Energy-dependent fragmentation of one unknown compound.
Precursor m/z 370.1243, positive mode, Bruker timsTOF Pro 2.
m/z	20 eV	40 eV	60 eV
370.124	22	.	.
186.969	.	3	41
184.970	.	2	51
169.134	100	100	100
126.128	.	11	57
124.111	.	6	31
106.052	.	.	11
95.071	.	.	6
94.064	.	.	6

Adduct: [M+H]+
Formula: C15H24BrN5O
Smiles: O=C(NCC1CCCCN(C)C1)NC(C)c1ncc(Br)cn1
Name: 3-[1-(5-bromopyrimidin-2-yl)ethyl]-1-[(1-methylazepan-3-yl)methyl]urea
